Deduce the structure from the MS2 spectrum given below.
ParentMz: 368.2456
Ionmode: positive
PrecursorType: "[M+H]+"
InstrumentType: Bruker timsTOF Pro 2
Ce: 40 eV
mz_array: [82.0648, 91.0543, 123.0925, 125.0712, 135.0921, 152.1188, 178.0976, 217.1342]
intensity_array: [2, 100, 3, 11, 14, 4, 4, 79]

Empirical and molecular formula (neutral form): C21H29N5O
What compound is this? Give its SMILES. Cn1cc(C2CCN(C(=O)NCC3CCN(Cc4ccccc4)C3)C2)cn1
Compound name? N-[(1-benzylpyrrolidin-3-yl)methyl]-3-(1-methyl-1H-pyrazol-4-yl)pyrrolidine-1-carboxamide
